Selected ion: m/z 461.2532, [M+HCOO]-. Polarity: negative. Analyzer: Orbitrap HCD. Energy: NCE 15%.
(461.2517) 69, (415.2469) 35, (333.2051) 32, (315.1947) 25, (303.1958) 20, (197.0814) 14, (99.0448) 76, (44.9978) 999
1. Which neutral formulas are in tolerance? C20H36F4O4 (+0.1 ppm), C20H37ClN4O3 (-1.0 ppm), C25H36O5 (-3.1 ppm); 32 CHNOPSFCl formulas within 5 ppm
2. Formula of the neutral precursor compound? C25H36O5
3. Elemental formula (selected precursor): C26H37O7-
4. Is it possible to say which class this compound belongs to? Prenol lipids / Diterpenoids
5. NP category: Terpenoids; Sesquiterpenoids
6. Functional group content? ester; ketone; alcohol; prenyl
7. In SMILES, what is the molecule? CC(C)=CCCC1(C)C=CC(OC(=O)C=C(C)C)C(C)(O)C=CC(=O)C(CO)=CC1
8. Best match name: vibsanin B
